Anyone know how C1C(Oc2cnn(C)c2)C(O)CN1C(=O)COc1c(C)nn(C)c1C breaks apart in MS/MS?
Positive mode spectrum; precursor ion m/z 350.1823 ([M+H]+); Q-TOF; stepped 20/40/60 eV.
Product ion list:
strong (>30%): 350.1830
medium (5-30%): 98.0605 99.0564 123.0920 125.0713 149.0715 167.1181 236.1400 281.1614
weak (<5%): 68.0502 109.0764 139.0869 184.1084 210.0878 332.1725
